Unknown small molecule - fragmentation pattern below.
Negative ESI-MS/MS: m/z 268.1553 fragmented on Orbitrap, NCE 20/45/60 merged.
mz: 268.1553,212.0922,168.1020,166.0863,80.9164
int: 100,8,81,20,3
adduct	[M-H]-
formula	C14H23NO4
groups	carboxylic acid; carbamate; piperidine
smiles	CC(C)(C)OC(=O)N1CCC2(CC1)CC(C(=O)O)C2
